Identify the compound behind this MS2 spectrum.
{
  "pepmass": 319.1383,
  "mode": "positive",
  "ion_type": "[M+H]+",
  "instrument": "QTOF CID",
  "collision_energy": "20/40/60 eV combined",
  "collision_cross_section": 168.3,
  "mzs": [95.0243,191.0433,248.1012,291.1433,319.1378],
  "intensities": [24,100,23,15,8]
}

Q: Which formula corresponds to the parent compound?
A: C13H17F3N4O2
Q: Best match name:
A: (3S)-3-methyl-4-[1-(3,3,3-trifluoropropyl)-1H-pyrazole-4-carbonyl]-1,4-diazepan-2-one
Q: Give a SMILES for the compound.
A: O=C1NCCCN(C(=O)c2cnn(CCC(F)(F)F)c2)C1C
